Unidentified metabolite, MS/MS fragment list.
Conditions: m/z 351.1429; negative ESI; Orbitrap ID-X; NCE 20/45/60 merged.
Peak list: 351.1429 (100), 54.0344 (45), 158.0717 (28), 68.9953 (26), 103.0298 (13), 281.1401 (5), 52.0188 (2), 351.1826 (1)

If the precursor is [M-H]-, then M = 351.1429 + 1.0073 = 352.1502 Da.
Neutral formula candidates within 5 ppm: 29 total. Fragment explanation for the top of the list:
C15H24N6S2 -0.6 ppm, 74%
C20H18F2N4 +0.6 ppm, 74%
C10H16F4N10 +1.8 ppm, 96%
C14H20N6O5 +1.9 ppm, 74%
C17H19F3N4O -2.6 ppm, 100%
Looks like C17H19F3N4O is the answer: fragments fit, -2.6 ppm, RDBE 9.
How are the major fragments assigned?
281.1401 C16H17N4O-, loss of CHF3
158.0717 C9H8N3-, loss of C8H10F3NO
68.9953 CF3-, loss of C16H18N4O
Fragment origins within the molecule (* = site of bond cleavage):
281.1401 *C1(NC(=O)c2cc(-c3cccnc3)nn2C)CCCCC1
158.0717 *c1cc(-c2cccnc2)nn1C
68.9953 *C(F)(F)F
All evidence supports C17H19F3N4O with the connectivity n1(C)nc(-c2cccnc2)cc1C(=O)NC1(C(F)(F)F)CCCCC1.
